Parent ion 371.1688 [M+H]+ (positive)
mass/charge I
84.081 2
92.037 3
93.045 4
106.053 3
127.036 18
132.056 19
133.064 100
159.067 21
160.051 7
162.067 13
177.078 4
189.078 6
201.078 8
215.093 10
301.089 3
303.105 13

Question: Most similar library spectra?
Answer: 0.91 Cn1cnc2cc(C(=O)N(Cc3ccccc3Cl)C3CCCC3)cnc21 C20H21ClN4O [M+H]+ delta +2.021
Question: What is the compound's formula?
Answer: C20H20F2N4O
Question: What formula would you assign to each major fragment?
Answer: 159.067 C8H7N4+, 132.056 C7H6N3+, 127.036 C7H5F2+
Question: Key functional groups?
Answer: amide, benzene ring, pyridine, imidazole, aryl fluoride
Question: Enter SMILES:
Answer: Cn1cnc2cc(C(=O)N(Cc3cc(F)ccc3F)C3CCCC3)cnc21
Question: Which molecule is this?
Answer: N-cyclopentyl-N-[(2,5-difluorophenyl)methyl]-3-methyl-3H-imidazo[4,5-b]pyridine-6-carboxamide
Question: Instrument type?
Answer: Bruker timsTOF Pro 2
Question: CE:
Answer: 60 eV
Question: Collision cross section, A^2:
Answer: 192.2
